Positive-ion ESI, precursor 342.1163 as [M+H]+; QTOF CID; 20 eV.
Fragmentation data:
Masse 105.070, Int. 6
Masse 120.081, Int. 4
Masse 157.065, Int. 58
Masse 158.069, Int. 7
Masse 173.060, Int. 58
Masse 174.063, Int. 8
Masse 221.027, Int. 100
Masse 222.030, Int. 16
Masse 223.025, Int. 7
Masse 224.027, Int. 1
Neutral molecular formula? C19H19NO3S. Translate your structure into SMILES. COc1ccc(S(=O)(=O)NCCc2ccccc2)c2ccccc12.
